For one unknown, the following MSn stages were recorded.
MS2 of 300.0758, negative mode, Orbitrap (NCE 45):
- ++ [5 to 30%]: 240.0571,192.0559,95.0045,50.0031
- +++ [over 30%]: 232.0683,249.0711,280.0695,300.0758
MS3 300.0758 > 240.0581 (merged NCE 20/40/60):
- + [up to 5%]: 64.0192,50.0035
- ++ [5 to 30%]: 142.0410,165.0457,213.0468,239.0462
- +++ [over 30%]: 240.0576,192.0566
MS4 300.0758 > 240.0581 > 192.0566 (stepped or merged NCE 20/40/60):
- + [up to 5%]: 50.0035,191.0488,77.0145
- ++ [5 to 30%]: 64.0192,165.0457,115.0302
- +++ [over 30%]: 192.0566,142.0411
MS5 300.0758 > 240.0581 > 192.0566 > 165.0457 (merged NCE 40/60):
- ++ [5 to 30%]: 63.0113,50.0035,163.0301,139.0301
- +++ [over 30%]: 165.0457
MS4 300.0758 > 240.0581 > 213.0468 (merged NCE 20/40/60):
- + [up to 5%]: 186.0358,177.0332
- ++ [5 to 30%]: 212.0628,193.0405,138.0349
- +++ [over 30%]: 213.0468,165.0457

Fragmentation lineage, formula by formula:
C13H10F4N3O- -(F3H3)-> C13H7FN3O- -(CHFO)-> C12H6N3- -(CHN)-> C11H5N2-
C13H10F4N3O- -(F3H3)-> C13H7FN3O- -(CHN)-> C12H6FN2O-
ADDUCT: [M-H]-
FORMULA: C13H11F4N3O
SMILES: c1cc(Nc2cc(C(F)F)nc(C)n2)ccc1OC(F)F
NAME: N-[4-(difluoromethoxy)phenyl]-6-(difluoromethyl)-2-methylpyrimidin-4-amine
